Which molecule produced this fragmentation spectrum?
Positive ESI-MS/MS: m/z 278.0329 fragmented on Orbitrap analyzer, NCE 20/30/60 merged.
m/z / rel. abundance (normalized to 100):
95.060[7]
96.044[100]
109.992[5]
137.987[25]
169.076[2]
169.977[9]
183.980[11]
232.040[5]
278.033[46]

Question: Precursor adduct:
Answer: [M+H]+
Question: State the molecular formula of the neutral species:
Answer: C12H8ClN3O3
Question: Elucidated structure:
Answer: O=C(Nc1ccncc1)c1cc([N+](=O)[O-])ccc1Cl
